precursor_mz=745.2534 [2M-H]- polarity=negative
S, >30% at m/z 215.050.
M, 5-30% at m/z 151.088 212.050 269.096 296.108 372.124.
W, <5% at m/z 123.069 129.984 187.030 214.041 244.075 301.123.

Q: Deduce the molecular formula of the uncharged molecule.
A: C15H23N3O6S
Q: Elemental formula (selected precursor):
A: C30H45N6O12S2-
Q: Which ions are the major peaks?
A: 372.124 C15H22N3O6S-; 269.096 C12H17N2O3S-; 215.050 C8H11N2O3S-
Q: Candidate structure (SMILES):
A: COCC1(C(=O)O)CCCN1S(=O)(=O)c1cnn(C2CCOCC2)c1
Q: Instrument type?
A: Bruker timsTOF Pro 2
Q: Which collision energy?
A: 60 eV
Q: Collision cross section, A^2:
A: 252.9
